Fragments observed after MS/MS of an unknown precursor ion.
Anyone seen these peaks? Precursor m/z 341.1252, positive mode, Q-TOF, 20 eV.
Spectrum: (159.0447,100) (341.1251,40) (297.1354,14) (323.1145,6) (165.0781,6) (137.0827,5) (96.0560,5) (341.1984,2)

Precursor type [M+H]+; M(neutral) = 341.1252 - 1.0073 = 340.1179 Da.
Mass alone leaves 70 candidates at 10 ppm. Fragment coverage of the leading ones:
C10H16N10O2S +0.2 ppm, 100%
C14H17FN4O5 -1.1 ppm, 100%
C17H16N4O4 +2.3 ppm, 100%
Tie-break: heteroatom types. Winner C17H16N4O4 (+2.3 ppm, RDBE 12); runner-up C10H16N10O2S needs more element kinds.
Subformula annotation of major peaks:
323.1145 C17H15N4O3+, loss of water (H2O)
297.1354 C16H17N4O2+, loss of carbon dioxide (CO2)
165.0781 C7H9N4O+, loss of C10H8O3
159.0447 C10H7O2+, loss of C7H10N4O2
137.0827 C6H9N4+, loss of C11H8O4
96.0560 C4H6N3+, loss of C13H11NO4
Pieces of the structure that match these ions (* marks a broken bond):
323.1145 *C(=O)C1Cn2c(C)nnc2CN1C(=O)c1coc2c(C)cccc12
297.1354 *C1Cn2c(C)nnc2CN1C(=O)c1coc2c(C)cccc12
159.0447 *C(=O)c1coc2c(C)cccc12
137.0827 *C1Cn2c(C)nnc2CN1*
Confirmed: Cc1cccc2c(C(=O)N3Cc4nnc(C)n4CC3C(=O)O)coc12 (C17H16N4O4).
